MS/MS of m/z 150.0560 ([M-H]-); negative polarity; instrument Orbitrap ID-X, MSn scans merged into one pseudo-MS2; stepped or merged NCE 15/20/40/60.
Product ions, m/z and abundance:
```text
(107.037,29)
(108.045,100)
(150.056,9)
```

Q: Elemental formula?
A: C8H9NO2
Q: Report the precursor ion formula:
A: C8H8NO2-
Q: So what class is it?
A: Anilides
Q: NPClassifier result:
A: Alkaloids > Anthranilic acid alkaloids
Q: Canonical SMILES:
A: CC(=O)Nc1ccccc1O
Q: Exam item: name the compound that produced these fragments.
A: 2-Acetamidophenol
Q: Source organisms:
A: Streptomyces xanthophaeus, Huperzia serrata
